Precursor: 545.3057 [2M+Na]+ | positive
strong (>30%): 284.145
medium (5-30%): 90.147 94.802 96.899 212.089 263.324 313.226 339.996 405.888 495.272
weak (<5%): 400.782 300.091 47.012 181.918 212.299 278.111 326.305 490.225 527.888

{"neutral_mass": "261.1590", "formula": "C13H19N5O", "instrument": "Bruker timsTOF Pro 2", "collision_energy": "60 eV", "ccs": "264.4"}
